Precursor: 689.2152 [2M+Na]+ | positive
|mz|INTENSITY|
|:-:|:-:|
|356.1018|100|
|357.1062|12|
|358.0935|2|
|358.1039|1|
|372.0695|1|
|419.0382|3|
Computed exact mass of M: 333.1123. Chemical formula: C14H18F3N3OS. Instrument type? Bruker timsTOF Pro 2. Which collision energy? 40 eV. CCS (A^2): 243.6.
